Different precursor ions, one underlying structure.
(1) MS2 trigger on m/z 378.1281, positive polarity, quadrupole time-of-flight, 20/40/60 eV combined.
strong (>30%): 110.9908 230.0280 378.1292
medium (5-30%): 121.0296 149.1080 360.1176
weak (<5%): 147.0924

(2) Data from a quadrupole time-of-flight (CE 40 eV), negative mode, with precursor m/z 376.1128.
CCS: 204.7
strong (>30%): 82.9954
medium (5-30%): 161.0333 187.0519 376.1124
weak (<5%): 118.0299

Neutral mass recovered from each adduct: 377.1208 from 378.1281 as [M+H]+; 377.1201 from 376.1128 as [M-H]-.
Formula: C21H19N3O2S
Fragments: from the [M+H]+ precursor, 360.1176 C21H18N3OS+, 230.0280 C12H8NO2S+, 149.1080 C9H13N2+, 147.0924 C9H11N2+, 110.9908 C5H3OS+
Smiles: O=C(Nc1ccc(C(=O)N2CCCC2c2cccnc2)cc1)c1cccs1
Name: N-{4-[2-(pyridin-3-yl)pyrrolidine-1-carbonyl]phenyl}thiophene-2-carboxamide
